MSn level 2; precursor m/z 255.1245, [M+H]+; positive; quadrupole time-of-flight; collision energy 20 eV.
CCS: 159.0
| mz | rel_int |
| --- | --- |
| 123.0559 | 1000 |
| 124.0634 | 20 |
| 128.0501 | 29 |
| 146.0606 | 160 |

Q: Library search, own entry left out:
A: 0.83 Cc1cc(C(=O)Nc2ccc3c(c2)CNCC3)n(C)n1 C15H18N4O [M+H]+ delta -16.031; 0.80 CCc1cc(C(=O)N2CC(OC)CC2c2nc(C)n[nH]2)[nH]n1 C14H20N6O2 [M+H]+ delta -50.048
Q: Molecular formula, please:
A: C14H14N4O
Q: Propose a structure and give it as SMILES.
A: CCc1cc(C(=O)Nc2ccc(CC#N)cc2)[nH]n1
